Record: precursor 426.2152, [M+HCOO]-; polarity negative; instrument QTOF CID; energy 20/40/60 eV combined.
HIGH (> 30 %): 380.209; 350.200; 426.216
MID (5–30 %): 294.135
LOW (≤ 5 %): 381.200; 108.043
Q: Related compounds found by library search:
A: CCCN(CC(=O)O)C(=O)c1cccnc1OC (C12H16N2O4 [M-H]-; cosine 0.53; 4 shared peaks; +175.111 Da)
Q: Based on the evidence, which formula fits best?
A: C21H27N5O2
Q: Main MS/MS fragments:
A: 380.209 C21H26N5O2-; 350.200 C20H24N5O-; 294.135 C16H16N5O-
Q: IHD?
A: 11
Q: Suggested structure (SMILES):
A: O=C1CCCN1c1cccc(CNc2cc(N3CCCC(CO)C3)ncn2)c1
Q: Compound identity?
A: 1-{3-[({6-[3-(hydroxymethyl)piperidin-1-yl]pyrimidin-4-yl}amino)methyl]phenyl}pyrrolidin-2-one
